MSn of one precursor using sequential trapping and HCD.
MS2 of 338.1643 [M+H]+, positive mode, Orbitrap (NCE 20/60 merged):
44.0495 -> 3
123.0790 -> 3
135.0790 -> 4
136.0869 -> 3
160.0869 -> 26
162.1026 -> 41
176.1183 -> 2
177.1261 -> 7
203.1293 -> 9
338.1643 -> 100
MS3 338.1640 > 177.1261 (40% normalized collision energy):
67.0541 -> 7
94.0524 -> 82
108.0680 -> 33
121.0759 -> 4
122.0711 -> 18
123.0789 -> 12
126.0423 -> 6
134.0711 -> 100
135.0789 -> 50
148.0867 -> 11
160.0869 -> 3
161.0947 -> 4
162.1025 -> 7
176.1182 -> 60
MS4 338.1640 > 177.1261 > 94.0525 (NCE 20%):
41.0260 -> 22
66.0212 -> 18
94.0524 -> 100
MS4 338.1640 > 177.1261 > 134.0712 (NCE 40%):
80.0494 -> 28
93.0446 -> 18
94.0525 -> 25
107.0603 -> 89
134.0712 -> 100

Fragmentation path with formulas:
C15H24N5O2S+ -(C5H9N2O2S)-> C10H15N3+ -(C5H9N)-> C5H6N2+
C15H24N5O2S+ -(C5H9N2O2S)-> C10H15N3+ -(C3H7)-> C7H8N3+
- Anyone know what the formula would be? C15H23N5O2S
- Can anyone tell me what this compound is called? 4-methyl-6-[5-(pyrrolidine-1-sulfonyl)-octahydropyrrolo[3,4-c]pyrrol-2-yl]pyrimidine
- Connectivity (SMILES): C1CCN(S(=O)(=O)N2CC3CN(c4cc(C)ncn4)CC3C2)C1
